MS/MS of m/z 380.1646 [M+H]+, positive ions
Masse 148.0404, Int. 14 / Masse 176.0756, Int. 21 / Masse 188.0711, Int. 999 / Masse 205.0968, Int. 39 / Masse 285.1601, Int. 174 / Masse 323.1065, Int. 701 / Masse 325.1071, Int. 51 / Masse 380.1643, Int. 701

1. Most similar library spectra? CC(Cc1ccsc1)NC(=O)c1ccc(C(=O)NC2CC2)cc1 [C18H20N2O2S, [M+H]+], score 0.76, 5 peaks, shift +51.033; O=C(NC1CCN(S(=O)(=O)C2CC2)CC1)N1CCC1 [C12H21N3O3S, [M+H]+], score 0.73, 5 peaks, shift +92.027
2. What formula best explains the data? C18H25N3O4S
3. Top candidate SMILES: CS(=O)(=O)NC1CCCCC1NC(=O)c1ccc(C(=O)NC2CC2)cc1
4. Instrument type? Bruker timsTOF Pro 2
5. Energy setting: 20 eV
6. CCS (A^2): 198.1
